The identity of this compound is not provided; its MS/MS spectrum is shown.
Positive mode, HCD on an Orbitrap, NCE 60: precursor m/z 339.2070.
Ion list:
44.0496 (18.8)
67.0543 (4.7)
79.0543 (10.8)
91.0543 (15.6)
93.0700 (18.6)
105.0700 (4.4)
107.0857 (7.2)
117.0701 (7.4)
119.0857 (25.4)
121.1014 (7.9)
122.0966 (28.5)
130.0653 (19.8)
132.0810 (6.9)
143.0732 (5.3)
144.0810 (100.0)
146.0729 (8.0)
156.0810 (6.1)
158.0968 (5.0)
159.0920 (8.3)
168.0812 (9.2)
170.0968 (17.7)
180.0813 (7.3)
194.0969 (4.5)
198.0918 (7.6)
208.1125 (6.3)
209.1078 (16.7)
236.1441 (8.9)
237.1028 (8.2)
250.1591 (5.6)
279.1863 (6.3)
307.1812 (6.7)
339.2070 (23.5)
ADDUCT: [M+H]+
FORMULA: C21H26N2O2
SMILES: CCC1CC2CN3CCc4c([nH]c5ccccc45)C(C(=O)OC)(C2)C13
NAME: Coronaridine
REPORTED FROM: Tabernaemontana divaricata, Tabernaemontana catharinensis, Tabernaemontana cymosa, Tabernaemontana crispa, among others
